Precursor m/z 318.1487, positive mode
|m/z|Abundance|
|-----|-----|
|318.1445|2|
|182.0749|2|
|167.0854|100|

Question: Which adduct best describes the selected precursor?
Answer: [M+H]+
Question: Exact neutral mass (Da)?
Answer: 317.1416
Question: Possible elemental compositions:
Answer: C21H19NO2 (-0.5 ppm), C13H23N3O4S (+1.6 ppm), C16H20ClN5 (+2.2 ppm), C12H25ClFNO5 (+2.8 ppm), C8H24ClN7O2S (+4.3 ppm); 22 CHNOPSFCl formulas within 5 ppm
Question: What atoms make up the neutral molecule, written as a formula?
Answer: C21H19NO2
Question: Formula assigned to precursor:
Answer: C21H20NO2+
Question: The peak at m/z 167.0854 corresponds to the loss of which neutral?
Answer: C8H9NO2
Question: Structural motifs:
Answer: carboxylic acid; secondary amine; benzene ring
Question: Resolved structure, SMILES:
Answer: O=C(O)c1ccc(CNCc2ccc(-c3ccccc3)cc2)cc1
Question: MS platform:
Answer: Orbitrap ID-X
Question: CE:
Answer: NCE 15
